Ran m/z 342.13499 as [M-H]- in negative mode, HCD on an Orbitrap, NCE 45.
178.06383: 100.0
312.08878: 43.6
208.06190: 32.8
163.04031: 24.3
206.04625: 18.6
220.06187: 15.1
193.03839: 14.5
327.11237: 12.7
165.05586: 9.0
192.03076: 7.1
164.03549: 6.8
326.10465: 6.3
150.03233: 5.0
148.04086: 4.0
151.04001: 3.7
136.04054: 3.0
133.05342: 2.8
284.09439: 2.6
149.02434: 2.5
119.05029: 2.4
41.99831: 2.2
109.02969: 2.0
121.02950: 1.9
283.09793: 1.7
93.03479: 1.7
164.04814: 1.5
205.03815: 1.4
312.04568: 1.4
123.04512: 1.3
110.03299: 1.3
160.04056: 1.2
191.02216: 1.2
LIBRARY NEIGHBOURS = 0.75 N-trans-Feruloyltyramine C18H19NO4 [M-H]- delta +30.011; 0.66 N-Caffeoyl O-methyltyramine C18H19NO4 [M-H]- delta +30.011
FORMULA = C19H21NO5
RDBE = 10
GROUPS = amide, phenol, methoxy, benzene ring
NAME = N-Trans-Sinapoyltyramine
SMILES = COc1cc(C=CC(=O)NCCc2ccc(O)cc2)cc(OC)c1O
REPORTED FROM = Raphanus sativus, Lindera glauca
